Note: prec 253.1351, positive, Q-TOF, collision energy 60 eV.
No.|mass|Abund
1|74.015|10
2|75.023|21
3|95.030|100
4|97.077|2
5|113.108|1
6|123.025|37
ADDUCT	[M+H]+
CANDIDATE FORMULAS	C14H21O2P (-0.4 ppm), C13H17FN2O2 (+1.7 ppm), C8H18ClFN6 (+5.0 ppm), C12H22ClFO2 (-5.6 ppm), C16H16N2O (+6.2 ppm); 12 CHNOPSFCl formulas within 10 ppm
FORMULA	C13H17FN2O2
PRECURSOR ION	C13H18FN2O2+
NAME	N-{2-[(4-fluorophenyl)formamido]ethyl}-2-methylpropanamide
SMILES	CC(C)C(=O)NCCNC(=O)c1ccc(F)cc1
